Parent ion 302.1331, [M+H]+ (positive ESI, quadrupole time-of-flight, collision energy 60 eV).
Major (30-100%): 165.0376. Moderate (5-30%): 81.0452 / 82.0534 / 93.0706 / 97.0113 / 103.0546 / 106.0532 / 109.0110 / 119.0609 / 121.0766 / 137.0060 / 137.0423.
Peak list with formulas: 165.0376 C9H9OS+; 137.0060 C7H5OS+; 121.0766 C7H9N2+. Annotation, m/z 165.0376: C9H9OS+. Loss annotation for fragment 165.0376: C7H11N3. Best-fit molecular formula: C16H19N3OS. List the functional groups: amide; thiophene; imidazole. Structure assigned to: N-{5H,6H,7H,8H-imidazo[1,2-a]pyridin-6-yl}-4,5,6,7-tetrahydro-1-benzothiophene-2-carboxamide. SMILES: O=C(NC1CCc2nccn2C1)c1cc2c(s1)CCCC2.
